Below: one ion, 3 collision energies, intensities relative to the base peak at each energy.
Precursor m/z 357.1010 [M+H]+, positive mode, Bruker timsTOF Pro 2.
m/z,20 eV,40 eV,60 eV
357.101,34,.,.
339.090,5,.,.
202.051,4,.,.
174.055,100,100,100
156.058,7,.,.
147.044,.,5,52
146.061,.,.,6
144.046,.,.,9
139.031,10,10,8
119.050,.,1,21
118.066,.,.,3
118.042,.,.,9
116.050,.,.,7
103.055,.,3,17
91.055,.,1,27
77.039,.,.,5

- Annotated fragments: 174.055 C10H8NO2+, 147.044 C9H7O2+, 119.050 C8H7O+, 103.055 C8H7+, 91.055 C7H7+
- What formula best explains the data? C19H17ClN2O3
- What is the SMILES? Cc1ccc2c(c1)C(=O)N(CC(=O)NCCc1cccc(Cl)c1)C2=O
